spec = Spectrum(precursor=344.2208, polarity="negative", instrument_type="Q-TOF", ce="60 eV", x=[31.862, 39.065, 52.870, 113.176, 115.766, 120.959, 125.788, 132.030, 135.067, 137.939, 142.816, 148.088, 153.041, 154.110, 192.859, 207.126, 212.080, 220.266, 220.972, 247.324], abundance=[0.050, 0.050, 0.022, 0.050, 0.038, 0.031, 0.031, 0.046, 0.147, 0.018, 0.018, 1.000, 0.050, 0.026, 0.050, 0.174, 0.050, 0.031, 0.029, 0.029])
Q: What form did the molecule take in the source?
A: [M-H]-
Q: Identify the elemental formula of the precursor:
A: C17H26N7O-
Q: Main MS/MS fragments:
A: 207.126 C10H15N4O-; 148.088 C8H10N3-; 135.067 C6H7N4-
Q: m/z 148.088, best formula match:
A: C8H10N3-
Q: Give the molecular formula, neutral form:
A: C17H27N7O
Q: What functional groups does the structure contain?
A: methoxy; tertiary amine; pyrrolidine
Q: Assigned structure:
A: COC1CC(c2nc(C3CC3)n[nH]2)N(Cc2ncnn2C(C)(C)C)C1
